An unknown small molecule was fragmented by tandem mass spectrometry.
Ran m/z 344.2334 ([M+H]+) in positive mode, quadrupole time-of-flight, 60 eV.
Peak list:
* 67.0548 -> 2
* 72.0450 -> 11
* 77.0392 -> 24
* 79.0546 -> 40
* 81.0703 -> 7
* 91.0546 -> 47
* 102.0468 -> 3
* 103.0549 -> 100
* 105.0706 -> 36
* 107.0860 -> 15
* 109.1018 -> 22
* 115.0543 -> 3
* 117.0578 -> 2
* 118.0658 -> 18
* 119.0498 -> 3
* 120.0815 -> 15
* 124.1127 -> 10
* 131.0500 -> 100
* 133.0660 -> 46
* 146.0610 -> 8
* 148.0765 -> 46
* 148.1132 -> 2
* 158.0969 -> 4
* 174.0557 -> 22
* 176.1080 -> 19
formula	C20H29N3O2
rdbe	8
smiles	CN(C)C(=O)c1cccc(CCNC(=O)NCC2CC3CCC2C3)c1
